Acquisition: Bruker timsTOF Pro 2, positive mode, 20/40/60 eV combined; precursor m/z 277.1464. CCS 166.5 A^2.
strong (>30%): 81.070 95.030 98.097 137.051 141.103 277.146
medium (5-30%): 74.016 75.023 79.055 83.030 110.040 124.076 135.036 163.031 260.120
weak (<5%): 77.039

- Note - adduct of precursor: [M+H]+
- Give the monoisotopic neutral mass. 276.1386
- Formulas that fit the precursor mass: C6H19ClF2N8 (+0.7 ppm), C14H17FN4O (+1.8 ppm), C11H18F2N4O2 (-2.4 ppm), C8H19F3N4O3 (-6.5 ppm), C7H14F2N10 (+7.3 ppm); 16 CHNOPSFCl formulas within 10 ppm
- Determine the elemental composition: C14H17FN4O
- Which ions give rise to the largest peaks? 260.120 C14H15FN3O+, 163.031 C8H4FN2O+, 137.051 C7H6FN2+, 98.097 C6H12N+, 95.030 C6H4F+, 81.070 C6H9+, 79.055 C6H7+, 75.023 C6H3+
- Neutral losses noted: H3N (ammonia) to 260.120
- Diagnostic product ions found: 77.039 = phenyl
- Substructures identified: primary amine, benzene ring, aryl fluoride
- Give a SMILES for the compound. NC1CCC(CNc2nc(-c3ccc(F)cc3)no2)C1
